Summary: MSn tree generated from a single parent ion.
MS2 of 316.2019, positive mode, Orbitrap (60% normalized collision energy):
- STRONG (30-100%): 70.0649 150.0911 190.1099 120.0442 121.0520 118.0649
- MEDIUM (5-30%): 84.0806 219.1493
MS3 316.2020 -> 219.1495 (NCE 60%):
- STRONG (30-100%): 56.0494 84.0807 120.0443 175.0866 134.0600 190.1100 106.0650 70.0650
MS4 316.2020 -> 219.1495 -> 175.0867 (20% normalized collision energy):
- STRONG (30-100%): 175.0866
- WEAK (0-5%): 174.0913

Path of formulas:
C18H26N3O2+ -(C5H7NO)-> C13H19N2O+ -(C3H8)-> C10H11N2O+
{"adduct": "[M+H]+", "formula": "C18H25N3O2", "smiles": "COc1ccccc1N1CCN(C2CCN(C3CC3)C2=O)CC1"}
